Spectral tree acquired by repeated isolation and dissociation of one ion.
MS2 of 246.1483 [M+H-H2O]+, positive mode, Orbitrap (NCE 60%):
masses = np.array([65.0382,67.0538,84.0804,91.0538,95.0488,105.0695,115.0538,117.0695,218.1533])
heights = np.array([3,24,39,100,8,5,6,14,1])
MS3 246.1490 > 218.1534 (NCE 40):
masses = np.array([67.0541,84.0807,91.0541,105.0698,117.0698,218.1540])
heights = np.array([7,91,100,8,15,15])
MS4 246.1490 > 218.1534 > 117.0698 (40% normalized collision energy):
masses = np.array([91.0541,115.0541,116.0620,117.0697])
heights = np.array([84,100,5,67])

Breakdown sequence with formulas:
C15H20NO2+ -(CO)-> C14H20NO+ -(C5H11NO)-> C9H9+
formula: C15H21NO3
smiles: C(O)C(Cc1ccccc1)NC1(C(=O)O)CCCC1
